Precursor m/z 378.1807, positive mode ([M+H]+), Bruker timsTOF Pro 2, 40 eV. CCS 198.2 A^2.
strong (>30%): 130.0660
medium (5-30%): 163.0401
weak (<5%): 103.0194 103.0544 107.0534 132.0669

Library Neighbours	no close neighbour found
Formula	C22H23N3O3
Precursor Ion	C22H24N3O3+
Fragments	163.0401 C9H7O3+; 130.0660 C9H8N+
Smiles	COC(=O)c1ccc(C(=O)N2CCN(Cc3cc4ccccc4[nH]3)CC2)cc1
